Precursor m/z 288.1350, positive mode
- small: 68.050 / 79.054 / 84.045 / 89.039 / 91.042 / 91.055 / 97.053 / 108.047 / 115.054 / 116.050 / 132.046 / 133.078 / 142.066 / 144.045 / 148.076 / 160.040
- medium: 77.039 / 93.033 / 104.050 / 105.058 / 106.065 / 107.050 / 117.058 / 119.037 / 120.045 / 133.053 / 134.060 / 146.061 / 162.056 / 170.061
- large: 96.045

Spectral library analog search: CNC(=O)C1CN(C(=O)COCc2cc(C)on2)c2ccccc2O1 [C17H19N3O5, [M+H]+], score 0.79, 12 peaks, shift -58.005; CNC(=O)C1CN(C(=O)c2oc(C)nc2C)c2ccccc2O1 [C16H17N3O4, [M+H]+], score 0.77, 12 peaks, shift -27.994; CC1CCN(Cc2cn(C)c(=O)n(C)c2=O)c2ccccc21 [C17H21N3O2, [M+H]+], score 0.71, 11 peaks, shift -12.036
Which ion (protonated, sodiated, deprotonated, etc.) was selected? [M+H]+
MONOISOTOPIC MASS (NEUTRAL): 287.1270
Possible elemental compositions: C15H17N3O3 (+2.5 ppm), C13H19F2N3S (+3.3 ppm), C10H18ClN7O (+5.5 ppm); 27 CHNOPSFCl formulas within 10 ppm
What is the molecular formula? C15H17N3O3
RDBE: 9
Structure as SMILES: N1(Cc2cnc(C)o2)CC(C(=O)NC)Oc2ccccc21
Instrument: Bruker timsTOF Pro 2
Energy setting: 60 eV
Collision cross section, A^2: 163.2
